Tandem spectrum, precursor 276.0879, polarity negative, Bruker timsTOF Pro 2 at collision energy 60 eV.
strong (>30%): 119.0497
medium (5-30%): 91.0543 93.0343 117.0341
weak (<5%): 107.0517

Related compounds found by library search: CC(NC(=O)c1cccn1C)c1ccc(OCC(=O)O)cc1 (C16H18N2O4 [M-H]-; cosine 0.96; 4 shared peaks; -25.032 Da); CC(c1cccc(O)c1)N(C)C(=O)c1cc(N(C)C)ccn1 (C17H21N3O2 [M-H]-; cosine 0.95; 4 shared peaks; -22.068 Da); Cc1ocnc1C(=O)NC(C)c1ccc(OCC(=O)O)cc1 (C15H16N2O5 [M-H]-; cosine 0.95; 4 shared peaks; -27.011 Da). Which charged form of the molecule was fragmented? [M-H]-. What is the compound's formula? C14H15NO5. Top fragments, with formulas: 119.0497 C8H7O-, 117.0341 C8H5O-, 107.0517 C7H7O-, 93.0343 C6H5O-, 91.0543 C7H7-. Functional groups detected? carboxylic acid, amide, benzene ring, morpholine. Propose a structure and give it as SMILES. C1CN(C(=O)C2Cc3ccccc3O2)C(C(=O)O)CO1.
